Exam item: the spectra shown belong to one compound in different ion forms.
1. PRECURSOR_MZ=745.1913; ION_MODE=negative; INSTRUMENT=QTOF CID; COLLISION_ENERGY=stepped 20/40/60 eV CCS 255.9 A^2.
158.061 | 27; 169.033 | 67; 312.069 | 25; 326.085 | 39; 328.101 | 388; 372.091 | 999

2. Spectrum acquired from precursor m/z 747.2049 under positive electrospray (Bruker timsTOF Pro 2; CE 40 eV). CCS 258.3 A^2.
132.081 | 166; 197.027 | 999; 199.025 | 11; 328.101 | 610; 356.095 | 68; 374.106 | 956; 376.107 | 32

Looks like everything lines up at 373.0993 from 745.1913 as [2M-H]-; 373.0988 from 747.2049 as [2M+H]+ neutral.
Elemental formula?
C19H19NO5S
Determine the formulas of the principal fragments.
from the [2M-H]- precursor, 372.091 C19H18NO5S-, 328.101 C18H18NO3S-, 326.085 C18H16NO3S-, 169.033 C8H9O2S-
Assigned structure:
Cc1ccc(S(C)(=O)=O)cc1C(=O)N1Cc2ccccc2CC1C(=O)O
